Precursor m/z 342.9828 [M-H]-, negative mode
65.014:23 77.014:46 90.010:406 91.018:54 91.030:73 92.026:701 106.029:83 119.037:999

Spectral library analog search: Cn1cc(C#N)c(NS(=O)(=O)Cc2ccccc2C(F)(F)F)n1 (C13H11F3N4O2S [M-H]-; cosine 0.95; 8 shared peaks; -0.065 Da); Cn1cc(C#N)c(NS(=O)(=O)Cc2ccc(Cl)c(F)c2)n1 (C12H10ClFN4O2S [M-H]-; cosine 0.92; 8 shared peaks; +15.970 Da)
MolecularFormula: C12H10Cl2N4O2S
Write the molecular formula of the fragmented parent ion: C12H9Cl2N4O2S-
Main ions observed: 119.037 C5H3N4-; 92.026 C4H2N3-; 91.030 C5H3N2-; 90.010 C4N3-; 77.014 C4HN2-
Translate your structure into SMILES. Cn1cc(C#N)c(NS(=O)(=O)Cc2ccc(Cl)cc2Cl)n1
Which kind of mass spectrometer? Bruker timsTOF Pro 2
Which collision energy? 60 eV
Collision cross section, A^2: 173.9
